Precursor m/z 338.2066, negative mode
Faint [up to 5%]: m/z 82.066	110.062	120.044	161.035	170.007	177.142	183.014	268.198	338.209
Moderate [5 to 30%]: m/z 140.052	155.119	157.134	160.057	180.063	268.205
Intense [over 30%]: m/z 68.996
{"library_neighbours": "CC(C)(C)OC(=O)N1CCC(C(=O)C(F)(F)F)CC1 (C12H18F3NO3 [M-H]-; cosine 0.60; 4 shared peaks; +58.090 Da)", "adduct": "[M-H]-", "formula": "C15H28F3N3O2", "precursor_ion": "C15H27F3N3O2-", "smiles": "CCC(C)C(NC(=O)N1CCN(CC(C)O)CC1C)C(F)(F)F", "instrument": "Bruker timsTOF Pro 2", "collision_energy": "40 eV", "ccs": "180.2"}
